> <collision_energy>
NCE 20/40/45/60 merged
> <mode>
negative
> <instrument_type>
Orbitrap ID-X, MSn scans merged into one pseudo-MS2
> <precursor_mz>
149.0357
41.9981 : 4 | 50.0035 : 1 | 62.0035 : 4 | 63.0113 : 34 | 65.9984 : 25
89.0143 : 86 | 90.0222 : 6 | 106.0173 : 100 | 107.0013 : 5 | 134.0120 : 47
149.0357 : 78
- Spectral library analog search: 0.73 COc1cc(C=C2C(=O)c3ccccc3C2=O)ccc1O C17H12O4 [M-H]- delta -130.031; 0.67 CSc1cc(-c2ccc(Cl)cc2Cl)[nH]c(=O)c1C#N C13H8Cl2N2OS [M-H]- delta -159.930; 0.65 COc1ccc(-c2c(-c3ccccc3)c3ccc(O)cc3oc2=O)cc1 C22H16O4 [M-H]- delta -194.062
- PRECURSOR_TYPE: [M-H]-
- If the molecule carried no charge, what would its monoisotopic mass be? 150.0429
- Formula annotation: C7H6N2O2
- Which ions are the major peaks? 134.0120 C6H2N2O2-, 106.0173 C5H2N2O-, 90.0222 C5H2N2-, 89.0143 C5HN2-, 63.0113 C4HN-
- Double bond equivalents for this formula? 6
- Compound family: Organoheterocyclic compounds > Pyridines and derivatives
- What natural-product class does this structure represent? Alkaloids / Nicotinic acid alkaloids
- In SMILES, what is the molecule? COc1cc[nH]c(=O)c1C#N
- Name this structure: 3-Pyridinecarbonitrile, 1,2-dihydro-4-methoxy-2-oxo-
